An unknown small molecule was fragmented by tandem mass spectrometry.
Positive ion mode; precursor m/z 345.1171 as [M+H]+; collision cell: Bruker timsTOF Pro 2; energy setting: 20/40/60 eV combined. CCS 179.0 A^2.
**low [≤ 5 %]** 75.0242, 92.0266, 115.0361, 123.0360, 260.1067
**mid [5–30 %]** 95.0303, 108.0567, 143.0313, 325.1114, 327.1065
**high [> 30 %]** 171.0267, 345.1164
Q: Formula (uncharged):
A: C17H14F2N4O2
Q: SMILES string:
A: n1cn(C)c(-c2ccccc2NC(=O)c2cccc(OC(F)F)c2)n1
